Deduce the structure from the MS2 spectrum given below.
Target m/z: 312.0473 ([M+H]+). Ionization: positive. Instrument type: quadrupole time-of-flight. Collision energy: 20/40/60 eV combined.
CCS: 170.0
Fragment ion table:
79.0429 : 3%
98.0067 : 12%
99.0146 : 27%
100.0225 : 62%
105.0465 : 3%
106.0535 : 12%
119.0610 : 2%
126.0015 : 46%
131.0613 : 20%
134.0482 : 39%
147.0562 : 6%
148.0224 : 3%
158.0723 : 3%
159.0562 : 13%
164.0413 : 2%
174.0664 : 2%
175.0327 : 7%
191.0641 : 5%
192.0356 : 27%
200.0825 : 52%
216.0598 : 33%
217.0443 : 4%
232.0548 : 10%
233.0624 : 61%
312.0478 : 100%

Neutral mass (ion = [M+H]+): 312.0473 - 1.0073 = 311.0400 Da.
73 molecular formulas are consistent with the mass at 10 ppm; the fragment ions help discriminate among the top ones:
C12H13N3O3S2 +0.6 ppm, 100%
C10H15FNO5PS +2.5 ppm, 100%
C7H8F3N7O2S -3.9 ppm, 100%
Result: C12H13N3O3S2 (+0.6 ppm, RDBE 8). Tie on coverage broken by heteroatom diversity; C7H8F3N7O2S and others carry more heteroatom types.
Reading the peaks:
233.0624 C11H11N3OS+, loss of CH3O2S
216.0598 C11H10N3S+, loss of CH4O3S
134.0482 C7H6N2O+, loss of C5H8NO2S2
126.0015 C5H4NOS+, loss of C7H10N2O2S
100.0225 C4H6NS+, loss of C8H8N2O3S
Likely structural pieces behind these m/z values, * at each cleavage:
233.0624 *Nc1ccccc1NC(=O)c1cnc(C)s1
134.0482 *Nc1ccccc1NC(*)=O
126.0015 *C(=O)c1cnc(C)s1
100.0225 *c1cnc(C)s1
Hence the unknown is n1cc(C(=O)Nc2ccccc2NS(C)(=O)=O)sc1C, corresponding to C12H13N3O3S2.
